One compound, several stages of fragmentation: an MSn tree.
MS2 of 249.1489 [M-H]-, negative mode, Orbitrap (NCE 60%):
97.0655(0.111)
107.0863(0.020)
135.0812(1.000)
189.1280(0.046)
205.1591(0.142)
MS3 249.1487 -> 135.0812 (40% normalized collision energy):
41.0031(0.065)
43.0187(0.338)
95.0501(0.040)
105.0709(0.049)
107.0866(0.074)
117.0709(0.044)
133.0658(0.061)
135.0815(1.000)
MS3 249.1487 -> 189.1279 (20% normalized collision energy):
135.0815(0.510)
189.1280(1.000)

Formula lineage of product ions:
C15H21O3- -(C6H10O2)-> C9H11O-
C15H21O3- -(C2H4O2)-> C13H17O-
1. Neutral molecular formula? C15H22O3
2. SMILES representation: C=C(C(=O)O)C1CCC2(C)CCCC(=C)C2C1O
